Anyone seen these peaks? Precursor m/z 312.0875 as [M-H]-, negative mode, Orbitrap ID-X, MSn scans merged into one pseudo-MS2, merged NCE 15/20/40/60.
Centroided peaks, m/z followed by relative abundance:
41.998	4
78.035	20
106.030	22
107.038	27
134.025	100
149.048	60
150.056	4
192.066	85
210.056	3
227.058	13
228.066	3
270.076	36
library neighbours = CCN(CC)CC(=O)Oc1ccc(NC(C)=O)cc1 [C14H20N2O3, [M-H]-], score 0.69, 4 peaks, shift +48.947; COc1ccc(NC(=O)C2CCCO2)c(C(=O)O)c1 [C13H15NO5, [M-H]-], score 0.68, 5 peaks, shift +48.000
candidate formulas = C17H15NO5 (-0.8 ppm), C12H15F4NO4 (+3.4 ppm), C11H24NO3PS2 (+4.0 ppm); 26 CHNOPSFCl formulas within 5 ppm
formula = C17H15NO5
smiles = CC(=O)Nc1ccc(OC2(C)OC(=O)c3ccccc3O2)cc1
name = Parcetasal
